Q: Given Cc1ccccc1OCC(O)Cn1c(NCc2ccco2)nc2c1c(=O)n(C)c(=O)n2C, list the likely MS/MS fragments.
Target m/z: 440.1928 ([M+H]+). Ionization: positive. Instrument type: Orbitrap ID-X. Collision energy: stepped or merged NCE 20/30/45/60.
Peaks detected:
440.192=999 [C22H26N5O5+] 81.033=968 [C5H5O+] 372.166=764 [C18H22N5O4+] 264.109=364 [C11H14N5O3+] 234.099=354 [C10H12N5O2+] 235.155=279 192.113=206 147.080=159 [C10H11O+]
